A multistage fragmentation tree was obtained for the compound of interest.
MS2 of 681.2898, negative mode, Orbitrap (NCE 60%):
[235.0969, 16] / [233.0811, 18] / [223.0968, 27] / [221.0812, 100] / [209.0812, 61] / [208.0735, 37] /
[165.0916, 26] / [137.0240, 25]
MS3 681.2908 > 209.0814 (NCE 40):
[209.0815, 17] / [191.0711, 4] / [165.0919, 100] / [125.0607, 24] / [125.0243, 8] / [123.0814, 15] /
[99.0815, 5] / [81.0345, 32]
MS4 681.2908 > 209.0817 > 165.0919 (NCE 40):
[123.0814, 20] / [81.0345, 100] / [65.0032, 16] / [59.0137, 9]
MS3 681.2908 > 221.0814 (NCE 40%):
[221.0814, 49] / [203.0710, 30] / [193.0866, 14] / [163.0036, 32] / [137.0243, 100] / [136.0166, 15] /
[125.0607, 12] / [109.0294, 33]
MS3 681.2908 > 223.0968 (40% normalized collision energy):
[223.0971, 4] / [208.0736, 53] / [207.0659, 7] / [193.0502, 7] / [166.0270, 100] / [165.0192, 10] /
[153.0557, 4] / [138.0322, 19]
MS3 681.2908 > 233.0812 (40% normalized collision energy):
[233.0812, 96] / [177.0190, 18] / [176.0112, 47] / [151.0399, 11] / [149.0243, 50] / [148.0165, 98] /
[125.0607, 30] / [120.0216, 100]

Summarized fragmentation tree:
C37H45O12- -(C26H32O8)-> C11H13O4- -(CO2)-> C10H13O2-
C37H45O12- -(C25H32O8)-> C12H13O4-
C37H45O12- -(C25H30O8)-> C12H15O4-
C37H45O12- -(C24H32O8)-> C13H13O4-
Adduct	[M-H]-
Formula	C37H46O12
Class	Diarylheptanoids / Linear diarylheptanoids
Name	Agrimol B
Smiles	CCCC(=O)c1c(O)c(Cc2c(O)c(Cc3c(O)c(C)c(OC)c(C(=O)CCC)c3O)c(O)c(C(=O)C(C)CC)c2O)c(O)c(C)c1OC
